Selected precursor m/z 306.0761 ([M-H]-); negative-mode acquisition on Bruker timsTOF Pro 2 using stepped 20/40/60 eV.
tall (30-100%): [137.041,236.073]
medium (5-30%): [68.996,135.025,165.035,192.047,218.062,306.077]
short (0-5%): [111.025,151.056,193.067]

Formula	C13H13F4NO3
Smiles	CC(O)(CNC(=O)C1Cc2cc(F)ccc2O1)C(F)(F)F
Name	5-fluoro-N-(3,3,3-trifluoro-2-hydroxy-2-methylpropyl)-2,3-dihydro-1-benzofuran-2-carboxamide
